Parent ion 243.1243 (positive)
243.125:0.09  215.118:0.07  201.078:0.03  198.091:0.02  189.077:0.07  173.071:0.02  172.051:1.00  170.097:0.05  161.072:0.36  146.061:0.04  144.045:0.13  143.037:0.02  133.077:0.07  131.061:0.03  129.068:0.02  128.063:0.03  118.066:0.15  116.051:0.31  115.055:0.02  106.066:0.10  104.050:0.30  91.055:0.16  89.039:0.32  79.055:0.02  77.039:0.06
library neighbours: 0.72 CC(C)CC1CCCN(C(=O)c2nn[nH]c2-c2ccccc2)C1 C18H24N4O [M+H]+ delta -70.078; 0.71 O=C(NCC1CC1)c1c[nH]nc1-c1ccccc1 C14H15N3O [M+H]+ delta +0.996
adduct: [M+H]+
candidate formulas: C13H14N4O (+1.1 ppm), C9H19FO6 (+1.9 ppm), C13H22S2 (+3.0 ppm), C10H15FN4O2 (-3.6 ppm), C10H20F2O2S (+7.5 ppm); 11 CHNOPSFCl formulas within 10 ppm
formula: C13H14N4O
smiles: O=C(NCC1CC1)c1nn[nH]c1-c1ccccc1
instrument: Bruker timsTOF Pro 2
collision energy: 20/40/60 eV combined
ccs: 153.8
